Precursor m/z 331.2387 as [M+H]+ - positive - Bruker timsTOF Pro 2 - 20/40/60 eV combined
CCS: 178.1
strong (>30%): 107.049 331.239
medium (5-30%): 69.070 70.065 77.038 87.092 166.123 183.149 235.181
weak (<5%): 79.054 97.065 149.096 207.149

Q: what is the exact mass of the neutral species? 330.2307. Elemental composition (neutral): C20H30N2O2. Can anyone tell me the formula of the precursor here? C20H31N2O2+. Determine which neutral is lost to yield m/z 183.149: C10H12O. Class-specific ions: 107.049 = hydroxybenzyl; 77.038 = phenyl; 70.065 = pyrrolinium (proline/pyrrolidine immonium). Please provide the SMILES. CC(CCc1ccc(O)cc1)NC1CCN(C(=O)C2CCCC2)C1.
